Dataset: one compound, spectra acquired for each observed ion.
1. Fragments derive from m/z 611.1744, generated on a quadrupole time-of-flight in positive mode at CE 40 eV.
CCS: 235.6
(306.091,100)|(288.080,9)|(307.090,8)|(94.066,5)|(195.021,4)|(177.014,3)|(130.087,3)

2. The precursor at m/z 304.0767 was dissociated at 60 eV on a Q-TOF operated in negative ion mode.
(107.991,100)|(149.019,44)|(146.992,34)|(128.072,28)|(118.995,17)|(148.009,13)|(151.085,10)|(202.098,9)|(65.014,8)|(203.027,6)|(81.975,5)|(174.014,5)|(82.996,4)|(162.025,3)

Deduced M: 305.0836 from 611.1744 as [2M+H]+, 305.0840 from 304.0767 as [M-H]-.
Formula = C14H15N3O3S
Fragments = from the [2M+H]+ precursor, 306.091 C14H16N3O3S+, 288.080 C14H14N3O2S+, 94.066 C6H8N+
Smiles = O=C(O)C1CCN(C(=O)c2cc(-c3cccs3)[nH]n2)CC1
